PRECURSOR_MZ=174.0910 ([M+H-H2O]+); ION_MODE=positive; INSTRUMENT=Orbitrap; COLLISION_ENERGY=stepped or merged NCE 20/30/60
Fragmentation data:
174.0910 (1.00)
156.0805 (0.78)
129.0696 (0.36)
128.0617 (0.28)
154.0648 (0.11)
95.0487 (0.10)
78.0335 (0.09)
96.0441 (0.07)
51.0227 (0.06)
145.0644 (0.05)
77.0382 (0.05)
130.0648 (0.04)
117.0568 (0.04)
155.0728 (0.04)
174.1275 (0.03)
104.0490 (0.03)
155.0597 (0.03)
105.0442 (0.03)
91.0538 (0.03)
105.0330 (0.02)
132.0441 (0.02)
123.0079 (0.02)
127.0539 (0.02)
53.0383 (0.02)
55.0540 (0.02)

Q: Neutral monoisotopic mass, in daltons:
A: 191.0946
Q: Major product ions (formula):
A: 156.0805 C11H10N+; 129.0696 C10H9+; 128.0617 C10H8+; 95.0487 C6H7O+; 51.0227 C4H3+
Q: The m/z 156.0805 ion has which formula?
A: C11H10N+
Q: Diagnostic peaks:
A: 105.0330 = benzoyl, 77.0382 = phenyl
Q: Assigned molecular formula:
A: C11H13NO2
Q: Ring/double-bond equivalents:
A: 6
Q: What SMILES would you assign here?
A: c1cccc(C(=O)O)c1N1CCCC1
